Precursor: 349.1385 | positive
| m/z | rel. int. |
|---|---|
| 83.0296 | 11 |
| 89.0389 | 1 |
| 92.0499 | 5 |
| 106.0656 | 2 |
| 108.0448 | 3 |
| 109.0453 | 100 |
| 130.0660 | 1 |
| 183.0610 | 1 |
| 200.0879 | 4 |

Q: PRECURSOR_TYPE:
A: [M+H]+
Q: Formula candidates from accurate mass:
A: C18H21FN2O2S (+1.3 ppm), C10H17FN8O5 (+1.8 ppm), C9H20F3N6O3P (+7.4 ppm), C15H25O7P (-7.4 ppm); 87 CHNOPSFCl formulas within 10 ppm
Q: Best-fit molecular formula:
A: C18H21FN2O2S
Q: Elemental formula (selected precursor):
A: C18H22FN2O2S+
Q: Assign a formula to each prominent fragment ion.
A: 200.0879 C13H11FN+; 109.0453 C7H6F+; 92.0499 C6H6N+
Q: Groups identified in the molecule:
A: aniline nitrogen, sulfonamide, benzene ring, aryl fluoride
Q: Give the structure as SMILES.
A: O=S(=O)(NC1CCCC1)c1ccc(NCc2ccc(F)cc2)cc1
Q: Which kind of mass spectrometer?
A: Bruker timsTOF Pro 2
Q: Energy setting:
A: 60 eV
Q: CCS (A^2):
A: 175.7
